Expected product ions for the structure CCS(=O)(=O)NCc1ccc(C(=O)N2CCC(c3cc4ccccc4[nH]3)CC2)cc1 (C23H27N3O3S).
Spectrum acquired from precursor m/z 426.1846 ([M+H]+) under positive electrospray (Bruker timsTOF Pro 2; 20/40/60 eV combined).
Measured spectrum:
77.0392:5 104.0500:25 132.0449:100 226.0539:83 426.1854:57
